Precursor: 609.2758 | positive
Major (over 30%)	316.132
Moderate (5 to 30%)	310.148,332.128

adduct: [2M+Na]+
formula: C16H20FNO3
fragments: 316.132 C16H20FNNaO3+
instrument: Bruker timsTOF Pro 2
collision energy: 40 eV
ccs: 240.3
